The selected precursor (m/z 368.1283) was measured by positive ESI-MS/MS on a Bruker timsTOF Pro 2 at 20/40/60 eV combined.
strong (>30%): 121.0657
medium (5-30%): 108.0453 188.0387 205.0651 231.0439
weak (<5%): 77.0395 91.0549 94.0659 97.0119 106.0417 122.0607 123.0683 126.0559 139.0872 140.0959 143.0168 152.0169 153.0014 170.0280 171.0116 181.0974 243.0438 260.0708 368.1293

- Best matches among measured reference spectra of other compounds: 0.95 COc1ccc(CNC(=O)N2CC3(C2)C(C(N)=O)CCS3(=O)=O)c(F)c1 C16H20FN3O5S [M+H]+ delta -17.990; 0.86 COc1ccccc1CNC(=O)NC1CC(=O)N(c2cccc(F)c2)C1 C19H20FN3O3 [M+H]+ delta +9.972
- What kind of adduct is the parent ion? [M+H]+
- Molecular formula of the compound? C16H21N3O5S
- Give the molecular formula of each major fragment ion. 260.0708 C9H14N3O4S+, 243.0438 C9H11N2O4S+, 188.0387 C7H10NO3S+, 121.0657 C8H9O+, 108.0453 C6H6NO+, 91.0549 C7H7+, 77.0395 C6H5+
- Substructure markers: 121.0657 = methoxybenzyl; 91.0549 = benzyl/tropylium; 77.0395 = phenyl
- Structure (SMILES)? COc1ccc(CNC(=O)N2CC3(C2)C(C(N)=O)CCS3(=O)=O)cc1
